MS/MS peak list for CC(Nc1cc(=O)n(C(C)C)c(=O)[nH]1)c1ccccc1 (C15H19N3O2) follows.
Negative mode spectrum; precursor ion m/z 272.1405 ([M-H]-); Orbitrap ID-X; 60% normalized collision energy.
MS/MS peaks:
(40.019,8) [C2H2N-], (41.014,4), (41.998,100) [CNO-], (64.006,6) [C3N2-], (65.014,3) [C3HN2-], (65.998,10), (66.035,4), (67.030,4) [C3H3N2-], (68.014,4), (71.999,4), (82.066,13), (83.025,26) [C3H3N2O-], (109.041,3) [C5H5N2O-], (111.020,3) [C4H3N2O2-], (126.031,7) [C4H4N3O2-], (130.053,11), (145.077,9), (168.078,9) [C7H10N3O2-], (172.064,11)
